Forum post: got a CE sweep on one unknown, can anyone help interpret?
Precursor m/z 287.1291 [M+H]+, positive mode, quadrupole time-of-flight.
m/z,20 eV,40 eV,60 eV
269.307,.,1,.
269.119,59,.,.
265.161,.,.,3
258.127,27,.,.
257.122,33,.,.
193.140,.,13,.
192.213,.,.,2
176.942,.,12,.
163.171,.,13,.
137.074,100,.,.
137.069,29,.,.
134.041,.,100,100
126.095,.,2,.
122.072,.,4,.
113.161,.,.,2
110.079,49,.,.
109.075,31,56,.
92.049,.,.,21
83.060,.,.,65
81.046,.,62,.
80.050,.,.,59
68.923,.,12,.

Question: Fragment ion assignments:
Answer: 269.119 C15H14FN4+, 258.127 C14H15FN4+, 137.069 C7H9N2O+, 134.041 C8H5FN+, 109.075 C6H9N2+, 92.049 C6H6N+, 83.060 C4H7N2+, 80.050 C5H6N+
Question: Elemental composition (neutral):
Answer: C15H15FN4O
Question: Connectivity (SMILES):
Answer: N#Cc1ccc(F)c(CNC2CCOC2c2ccn[nH]2)c1
